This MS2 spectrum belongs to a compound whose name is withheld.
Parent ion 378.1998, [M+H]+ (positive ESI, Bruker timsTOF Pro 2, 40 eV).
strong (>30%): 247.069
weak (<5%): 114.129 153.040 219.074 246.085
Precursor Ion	C20H26F2N3O2+
Formula	C20H25F2N3O2
Groups	amide; alcohol; benzene ring; pyrazole; aryl fluoride
Smiles	CCCC(CCO)CNC(=O)c1nn(-c2ccc(F)c(F)c2)c2c1CCC2
